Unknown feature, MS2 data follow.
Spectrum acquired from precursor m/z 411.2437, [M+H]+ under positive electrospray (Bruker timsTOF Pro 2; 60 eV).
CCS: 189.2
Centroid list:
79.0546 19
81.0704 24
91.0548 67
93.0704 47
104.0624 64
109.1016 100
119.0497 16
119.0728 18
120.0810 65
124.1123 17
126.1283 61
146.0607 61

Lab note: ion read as [M+H]+, so M = 411.2437 - 1.0073 = 410.2364 Da.
59 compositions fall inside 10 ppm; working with C20H34N4O3S (+3.1 ppm; RDBE 6).
Annotated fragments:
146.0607 C9H8NO+, loss of C11H27N3O2S
120.0810 C8H10N+, loss of C12H25N3O3S
109.1016 C8H13+, loss of C12H22N4O3S
104.0624 C8H8+, loss of C12H27N4O3S
91.0548 C7H7+, loss of C13H28N4O3S; benzyl/tropylium
Substructure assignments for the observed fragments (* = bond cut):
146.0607 *Cc1ccc(CNC(*)=O)cc1
120.0810 *Cc1ccc(CN*)cc1
109.1016 *CC1(*)CCCCCC1
104.0624 *Cc1ccc(C*)cc1
So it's CNS(=O)(=O)Cc1ccc(CNC(=O)NCC2(N(C)C)CCCCCC2)cc1, which fits C20H34N4O3S.
